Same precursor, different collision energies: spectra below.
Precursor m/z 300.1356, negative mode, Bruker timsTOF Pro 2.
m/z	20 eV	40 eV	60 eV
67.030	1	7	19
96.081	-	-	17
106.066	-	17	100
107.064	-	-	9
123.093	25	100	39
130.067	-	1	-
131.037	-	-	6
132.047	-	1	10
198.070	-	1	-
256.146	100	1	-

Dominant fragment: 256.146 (C15H18N3O-) at low energy, 106.066 (C7H8N-) at high energy.
- Ion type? [M-H]-
- Formula: C16H19N3O3
- Translate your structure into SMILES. O=C(Nc1ccccc1CC(=O)O)c1cnn(CC(C)C)c1
- Identify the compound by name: 2-{2-[1-(2-methylpropyl)-1H-pyrazole-4-amido]phenyl}acetic acid
